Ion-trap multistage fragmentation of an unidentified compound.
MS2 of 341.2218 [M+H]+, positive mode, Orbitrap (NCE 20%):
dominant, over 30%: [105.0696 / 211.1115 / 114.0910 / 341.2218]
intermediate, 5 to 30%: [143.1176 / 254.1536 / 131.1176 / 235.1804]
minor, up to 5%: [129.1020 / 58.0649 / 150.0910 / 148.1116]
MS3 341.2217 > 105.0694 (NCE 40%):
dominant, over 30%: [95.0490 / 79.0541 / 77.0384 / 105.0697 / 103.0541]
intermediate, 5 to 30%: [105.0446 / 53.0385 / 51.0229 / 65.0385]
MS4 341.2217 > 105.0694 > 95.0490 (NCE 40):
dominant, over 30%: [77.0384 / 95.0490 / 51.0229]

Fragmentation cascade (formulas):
C21H29N2O2+ -(C13H20N2O2)-> C8H9+
1. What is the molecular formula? C21H28N2O2
2. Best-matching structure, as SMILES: Cc1ccc(COc2ccccc2CNCCN2CCOCC2)cc1
